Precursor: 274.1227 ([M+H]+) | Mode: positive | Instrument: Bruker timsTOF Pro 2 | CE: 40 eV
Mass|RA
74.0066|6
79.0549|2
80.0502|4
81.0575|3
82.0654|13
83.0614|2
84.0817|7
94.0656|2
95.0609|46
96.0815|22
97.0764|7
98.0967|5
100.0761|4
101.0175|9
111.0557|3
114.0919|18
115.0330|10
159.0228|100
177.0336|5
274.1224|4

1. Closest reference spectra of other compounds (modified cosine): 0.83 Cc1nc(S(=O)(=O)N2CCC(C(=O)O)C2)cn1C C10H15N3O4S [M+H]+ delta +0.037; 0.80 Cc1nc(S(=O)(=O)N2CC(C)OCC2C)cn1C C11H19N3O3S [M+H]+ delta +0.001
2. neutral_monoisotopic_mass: 273.1147
3. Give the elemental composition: C11H19N3O3S
4. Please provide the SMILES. Cc1nc(S(=O)(=O)N2CC(C)C(CO)C2)cn1C
5. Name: [(3S,4S)-1-[(1,2-dimethyl-1H-imidazol-4-yl)sulfonyl]-4-methylpyrrolidin-3-yl]methanol
